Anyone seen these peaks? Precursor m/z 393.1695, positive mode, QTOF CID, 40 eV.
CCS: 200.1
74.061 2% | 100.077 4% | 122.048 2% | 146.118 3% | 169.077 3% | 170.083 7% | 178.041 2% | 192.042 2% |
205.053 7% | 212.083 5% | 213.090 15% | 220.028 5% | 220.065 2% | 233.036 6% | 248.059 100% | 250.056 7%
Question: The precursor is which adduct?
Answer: [M+H]+
Question: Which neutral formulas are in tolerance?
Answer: C19H25ClN4O3 (+1.8 ppm), C12H27F3N6OS2 (-4.5 ppm), C12H30FN4O5PS (-9.3 ppm); 129 CHNOPSFCl formulas within 10 ppm
Question: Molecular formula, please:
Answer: C19H25ClN4O3
Question: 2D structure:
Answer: CCOCC1CN(C(=O)Nc2cnn(-c3ccc(Cl)cc3)c2CC)CCO1
Question: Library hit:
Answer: N-[1-(4-chlorophenyl)-5-ethyl-1H-pyrazol-4-yl]-2-(ethoxymethyl)morpholine-4-carboxamide
